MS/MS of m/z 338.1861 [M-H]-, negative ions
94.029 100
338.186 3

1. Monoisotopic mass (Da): 339.1947
2. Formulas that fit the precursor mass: C13H22FN9O (+0.7 ppm), C13H30FN5S2 (+2.1 ppm), C20H25N3O2 (-3.8 ppm), C8H22F5N9 (+4.6 ppm); 16 CHNOPSFCl formulas within 5 ppm
3. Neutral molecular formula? C20H25N3O2
4. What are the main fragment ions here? 94.029 C5H4NO-
5. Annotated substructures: urea, benzene ring, pyridine, piperidine
6. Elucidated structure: C(Oc1ccncc1)C1CCCN(C(=O)Nc2cc(C)cc(C)c2)C1
7. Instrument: Orbitrap ID-X
8. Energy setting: NCE 15%
